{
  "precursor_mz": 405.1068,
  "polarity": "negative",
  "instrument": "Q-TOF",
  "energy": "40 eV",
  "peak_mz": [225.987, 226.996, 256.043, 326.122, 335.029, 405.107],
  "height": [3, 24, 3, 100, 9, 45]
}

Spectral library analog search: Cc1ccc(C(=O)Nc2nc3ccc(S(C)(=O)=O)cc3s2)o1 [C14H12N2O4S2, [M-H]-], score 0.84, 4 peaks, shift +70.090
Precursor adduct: [M-H]-
What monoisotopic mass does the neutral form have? 406.1133
Assigned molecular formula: C18H22N4O3S2
Peak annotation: 335.029 C13H11N4O3S2-, 326.122 C17H18N4OS-
What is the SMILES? CCC(CC)n1nc(C)cc1C(=O)Nc1nc2ccc(S(C)(=O)=O)cc2s1
